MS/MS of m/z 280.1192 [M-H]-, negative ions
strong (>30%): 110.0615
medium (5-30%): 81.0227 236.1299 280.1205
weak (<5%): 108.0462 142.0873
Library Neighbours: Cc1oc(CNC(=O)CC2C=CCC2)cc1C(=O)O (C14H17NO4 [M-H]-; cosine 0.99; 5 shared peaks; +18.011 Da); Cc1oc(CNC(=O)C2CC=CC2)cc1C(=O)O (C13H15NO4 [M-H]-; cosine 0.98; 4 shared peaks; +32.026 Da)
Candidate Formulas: C14H19NO5 (+0.5 ppm), C7H17ClFN9 (-5.2 ppm), C12H24FNOS2 (-6.6 ppm); 15 CHNOPSFCl formulas within 10 ppm
Formula: C14H19NO5
Smiles: Cc1oc(CNC(=O)CCC2CCCO2)cc1C(=O)O
Instrument: Bruker timsTOF Pro 2
Collision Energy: 20/40/60 eV combined
Ccs: 168.7
